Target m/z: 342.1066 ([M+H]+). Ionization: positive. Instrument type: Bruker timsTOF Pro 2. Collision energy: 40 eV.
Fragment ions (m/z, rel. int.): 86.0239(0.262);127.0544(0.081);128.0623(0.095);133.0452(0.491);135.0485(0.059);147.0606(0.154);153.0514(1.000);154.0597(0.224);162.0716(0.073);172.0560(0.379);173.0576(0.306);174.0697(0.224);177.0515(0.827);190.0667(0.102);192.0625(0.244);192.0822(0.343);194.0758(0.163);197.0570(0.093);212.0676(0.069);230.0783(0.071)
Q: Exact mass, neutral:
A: 341.0987
Q: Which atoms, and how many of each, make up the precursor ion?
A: C15H15F3N3O3+
Q: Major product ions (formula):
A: 194.0758 C11H10F2N+; 192.0822 C11H11FNO+; 190.0667 C11H9FNO+; 177.0515 C11H7F2+; 173.0576 C9H8F3+; 153.0514 C9H7F2+; 133.0452 C9H6F+; 86.0239 C3H4NO2+
Q: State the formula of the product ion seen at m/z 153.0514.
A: C9H7F2+
Q: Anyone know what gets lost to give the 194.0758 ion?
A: C4H5FN2O3
Q: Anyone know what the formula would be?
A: C15H14F3N3O3
Q: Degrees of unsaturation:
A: 9
Q: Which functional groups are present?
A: amide, alcohol, benzene ring, pyrrolidine, trifluoromethyl
Q: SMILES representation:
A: Cc1nc(C(=O)N2CC(O)CC2c2ccccc2C(F)(F)F)no1
Q: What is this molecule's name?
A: 1-(5-methyl-1,2,4-oxadiazole-3-carbonyl)-5-[2-(trifluoromethyl)phenyl]pyrrolidin-3-ol
